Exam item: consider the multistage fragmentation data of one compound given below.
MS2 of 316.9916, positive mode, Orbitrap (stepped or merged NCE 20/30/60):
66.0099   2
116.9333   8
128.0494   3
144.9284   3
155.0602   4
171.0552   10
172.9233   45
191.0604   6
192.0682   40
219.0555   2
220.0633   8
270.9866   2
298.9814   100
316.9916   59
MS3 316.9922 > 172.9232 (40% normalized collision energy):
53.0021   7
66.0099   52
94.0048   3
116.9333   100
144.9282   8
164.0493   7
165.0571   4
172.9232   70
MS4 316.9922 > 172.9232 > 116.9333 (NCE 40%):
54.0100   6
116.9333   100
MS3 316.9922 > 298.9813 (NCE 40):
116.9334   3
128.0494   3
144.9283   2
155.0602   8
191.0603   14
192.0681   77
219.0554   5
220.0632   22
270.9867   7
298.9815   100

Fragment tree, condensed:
C14H10BrN2O2+ -(C9H8N2)-> C5H2BrO2+ -(C2O2)-> C3H2Br+
C14H10BrN2O2+ -(H2O)-> C14H8BrN2O+
Adduct: [M+H]+
Formula: C14H9BrN2O2
Smiles: O=C(Nc1cccc2cccnc12)c1ccc(Br)o1
